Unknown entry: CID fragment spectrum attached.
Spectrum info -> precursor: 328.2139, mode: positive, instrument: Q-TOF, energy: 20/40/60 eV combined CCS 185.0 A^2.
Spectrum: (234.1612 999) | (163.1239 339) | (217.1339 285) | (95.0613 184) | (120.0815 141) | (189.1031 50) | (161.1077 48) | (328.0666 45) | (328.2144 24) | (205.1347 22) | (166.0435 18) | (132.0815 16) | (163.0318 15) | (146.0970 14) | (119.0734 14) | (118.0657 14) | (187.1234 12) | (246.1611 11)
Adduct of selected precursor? [M+H]+. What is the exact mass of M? 327.2059. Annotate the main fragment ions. 234.1612 C13H20N3O+; 217.1339 C13H17N2O+; 189.1031 C11H13N2O+; 163.1239 C10H15N2+; 161.1077 C10H13N2+; 120.0815 C8H10N+; 95.0613 C5H7N2+. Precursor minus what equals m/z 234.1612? C5H6N2. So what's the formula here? C18H25N5O. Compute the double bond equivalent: 9. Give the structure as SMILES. Cc1n[nH]cc1CNCCC(=O)N1CCN(c2ccccc2)CC1.
